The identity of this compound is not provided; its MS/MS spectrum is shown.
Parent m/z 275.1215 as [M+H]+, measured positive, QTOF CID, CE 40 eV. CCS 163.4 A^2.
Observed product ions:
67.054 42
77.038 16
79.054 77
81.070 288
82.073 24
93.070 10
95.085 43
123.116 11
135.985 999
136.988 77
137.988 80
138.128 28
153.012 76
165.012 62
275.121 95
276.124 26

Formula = C15H18N2OS
Smiles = N#Cc1ccsc1C(=O)N1CCC2(CCCCC2)C1
